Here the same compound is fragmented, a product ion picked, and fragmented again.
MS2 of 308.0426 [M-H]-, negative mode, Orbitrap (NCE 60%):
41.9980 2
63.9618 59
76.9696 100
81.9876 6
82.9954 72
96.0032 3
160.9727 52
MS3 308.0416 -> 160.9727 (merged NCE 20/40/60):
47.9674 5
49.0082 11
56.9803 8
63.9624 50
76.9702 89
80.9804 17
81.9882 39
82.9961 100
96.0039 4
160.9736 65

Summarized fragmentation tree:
C14H14NO3S2- -(C9H9NO)-> C5H5O2S2-
1. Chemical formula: C14H15NO3S2
2. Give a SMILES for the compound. O=C(CS(=O)(=O)c1cccs1)NCCc1ccccc1
